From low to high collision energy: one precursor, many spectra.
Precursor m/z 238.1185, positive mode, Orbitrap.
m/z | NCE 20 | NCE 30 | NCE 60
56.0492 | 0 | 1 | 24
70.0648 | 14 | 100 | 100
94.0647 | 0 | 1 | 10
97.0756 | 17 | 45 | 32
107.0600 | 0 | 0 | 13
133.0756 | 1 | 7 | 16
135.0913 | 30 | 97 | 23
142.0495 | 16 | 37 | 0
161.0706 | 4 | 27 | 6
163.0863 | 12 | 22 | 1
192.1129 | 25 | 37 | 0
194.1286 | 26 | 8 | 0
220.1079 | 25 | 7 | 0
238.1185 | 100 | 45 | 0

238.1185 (C11H16N3O3+) rules the low-energy spectrum, and 70.0648 (C4H8N+) rules the high-energy one.
{"adduct": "[M+H]+", "fragments": "220.1079 C11H14N3O2+; 194.1286 C10H16N3O+; 192.1129 C10H14N3O+; 163.0863 C9H11N2O+; 161.0706 C9H9N2O+; 142.0495 C6H8NO3+; 135.0913 C8H11N2+; 133.0756 C8H9N2+", "formula": "C11H15N3O3", "smiles": "Cc1c(C2C(C(=O)O)CC(=O)N2C)cnn1C", "name": "2-(1,5-dimethyl-1H-pyrazol-4-yl)-1-methyl-5-oxopyrrolidine-3-carboxylic acid"}
